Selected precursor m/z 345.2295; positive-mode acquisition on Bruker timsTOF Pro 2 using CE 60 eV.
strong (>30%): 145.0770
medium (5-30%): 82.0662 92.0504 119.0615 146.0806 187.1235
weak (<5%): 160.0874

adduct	[M+H]+
formula	C19H28N4O2
fragments	187.1235 C12H15N2+, 145.0770 C9H9N2+, 119.0615 C7H7N2+, 92.0504 C6H6N+, 82.0662 C5H8N+
smiles	CON1CCC(C(=O)NC(C)c2nc3ccccc3n2C(C)C)CC1
name	1-methoxy-N-{1-[1-(propan-2-yl)-1H-1,3-benzodiazol-2-yl]ethyl}piperidine-4-carboxamide
